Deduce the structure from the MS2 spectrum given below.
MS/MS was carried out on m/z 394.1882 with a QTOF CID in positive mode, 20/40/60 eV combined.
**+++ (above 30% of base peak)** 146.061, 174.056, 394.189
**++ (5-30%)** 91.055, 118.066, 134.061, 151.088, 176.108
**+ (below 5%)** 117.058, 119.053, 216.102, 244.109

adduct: [M+H]+
formula: C21H23N5O3
smiles: Cc1cnc2c(c1)N(C(=O)c1nnn(-c3ccc(OC(C)C)cc3)c1C)CCO2
